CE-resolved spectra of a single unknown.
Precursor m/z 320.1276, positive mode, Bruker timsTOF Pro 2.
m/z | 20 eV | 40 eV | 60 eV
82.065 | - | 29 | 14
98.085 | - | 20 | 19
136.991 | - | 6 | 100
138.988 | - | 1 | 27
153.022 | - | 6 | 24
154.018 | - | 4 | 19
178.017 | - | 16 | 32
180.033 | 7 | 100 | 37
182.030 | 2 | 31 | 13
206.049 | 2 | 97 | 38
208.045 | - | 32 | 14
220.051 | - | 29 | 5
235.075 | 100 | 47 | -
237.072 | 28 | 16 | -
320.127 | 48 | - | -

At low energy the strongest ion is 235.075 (C11H12ClN4+), but at high energy 136.991 (C6H2ClN2+) outgrows it.
Adduct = [M+H]+
Fragments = 235.075 C11H12ClN4+, 206.049 C10H9ClN3+, 180.033 C8H7ClN3+, 178.017 C8H5ClN3+, 154.018 C6H5ClN3+, 153.022 C7H6ClN2+, 136.991 C6H2ClN2+, 98.085 C5H10N2+
Formula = C15H18ClN5O
Smiles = O=C(CN1CCN(c2ncc(C#N)cc2Cl)CC1)NCC=C
Name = 2-[4-(3-chloro-5-cyanopyridin-2-yl)piperazin-1-yl]-N-(prop-2-en-1-yl)acetamide
